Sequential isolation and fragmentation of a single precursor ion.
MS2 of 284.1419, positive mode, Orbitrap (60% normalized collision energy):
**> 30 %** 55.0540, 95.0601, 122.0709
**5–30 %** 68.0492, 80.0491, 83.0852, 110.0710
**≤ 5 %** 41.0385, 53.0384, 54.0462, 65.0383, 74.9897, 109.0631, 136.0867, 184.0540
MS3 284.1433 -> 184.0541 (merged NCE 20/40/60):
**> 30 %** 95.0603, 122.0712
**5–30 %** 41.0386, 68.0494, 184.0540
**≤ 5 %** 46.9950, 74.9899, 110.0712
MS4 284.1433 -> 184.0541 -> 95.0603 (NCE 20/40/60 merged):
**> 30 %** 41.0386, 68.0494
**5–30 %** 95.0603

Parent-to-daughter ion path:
C13H22N3O2S+ -(C6H12O)-> C7H10N3OS+
adduct	[M+H]+
formula	C13H21N3O2S
smiles	O=S(=O)(CCn1cc(C2CC2)nn1)C1CCCCC1
